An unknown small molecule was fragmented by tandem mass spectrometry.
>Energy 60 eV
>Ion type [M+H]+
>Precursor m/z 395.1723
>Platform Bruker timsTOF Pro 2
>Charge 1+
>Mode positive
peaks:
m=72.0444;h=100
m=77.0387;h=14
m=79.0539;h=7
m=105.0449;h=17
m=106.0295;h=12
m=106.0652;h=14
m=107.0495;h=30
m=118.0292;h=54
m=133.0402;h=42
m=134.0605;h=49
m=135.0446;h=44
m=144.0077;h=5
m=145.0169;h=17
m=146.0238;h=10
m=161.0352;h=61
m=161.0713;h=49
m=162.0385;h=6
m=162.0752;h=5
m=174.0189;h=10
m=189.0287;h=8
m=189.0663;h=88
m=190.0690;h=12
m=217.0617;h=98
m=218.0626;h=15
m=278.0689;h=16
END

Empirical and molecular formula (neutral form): C21H22N4O4. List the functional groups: amide; benzene ring; pyrimidine. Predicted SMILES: CCn1c(=O)[nH]c2cc(C(=O)Nc3ccc(C(=O)N(C)C)c(C)c3)ccc2c1=O.
